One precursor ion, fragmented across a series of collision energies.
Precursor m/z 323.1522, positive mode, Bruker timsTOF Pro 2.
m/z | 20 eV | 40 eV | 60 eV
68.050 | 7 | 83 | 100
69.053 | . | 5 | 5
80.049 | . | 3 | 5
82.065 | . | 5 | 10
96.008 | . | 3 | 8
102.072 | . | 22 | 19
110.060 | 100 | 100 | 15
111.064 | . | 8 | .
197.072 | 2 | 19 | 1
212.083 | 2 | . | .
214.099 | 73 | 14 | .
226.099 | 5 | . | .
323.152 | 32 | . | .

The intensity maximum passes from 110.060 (C6H8NO+) at low energy to 68.050 (C4H6N+) at high energy.
How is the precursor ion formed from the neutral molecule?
[M+H]+
Can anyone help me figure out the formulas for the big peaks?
214.099 C9H13FN3O2+, 197.072 C9H10FN2O2+, 110.060 C6H8NO+, 102.072 C5H9FN+, 82.065 C5H8N+, 68.050 C4H6N+
Based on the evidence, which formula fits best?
C15H19FN4O3
SMILES:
Cc1noc(C)c1CN1CC(F)CC1CNC(=O)c1ccon1
